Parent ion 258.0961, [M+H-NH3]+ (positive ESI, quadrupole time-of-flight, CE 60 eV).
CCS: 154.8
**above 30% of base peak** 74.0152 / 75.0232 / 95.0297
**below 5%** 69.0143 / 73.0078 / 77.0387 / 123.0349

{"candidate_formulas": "C12H19FN2O2S (+0.9 ppm), C14H23ClOS (-1.6 ppm), C14H17F3O2 (-9.8 ppm); 26 CHNOPSFCl formulas within 10 ppm", "formula": "C12H19FN2O2S", "smiles": "CCC(N)(CC)CNS(=O)(=O)c1cccc(F)c1", "name": "N-(2-amino-2-ethylbutyl)-3-fluorobenzene-1-sulfonamide"}
